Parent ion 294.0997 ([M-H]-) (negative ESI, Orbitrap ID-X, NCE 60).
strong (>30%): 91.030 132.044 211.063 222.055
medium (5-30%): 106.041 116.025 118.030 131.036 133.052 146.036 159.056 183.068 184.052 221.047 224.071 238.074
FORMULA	C15H13N5O2
GROUPS	lactam; aniline nitrogen; benzene ring; pyrimidine
SMILES	CC1Oc2ccc(Nc3ncnc4[nH]ccc34)cc2NC1=O
